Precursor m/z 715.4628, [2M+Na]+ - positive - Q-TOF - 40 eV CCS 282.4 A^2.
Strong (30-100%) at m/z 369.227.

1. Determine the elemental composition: C19H30N4O2
2. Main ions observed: 369.227 C19H30N4NaO2+
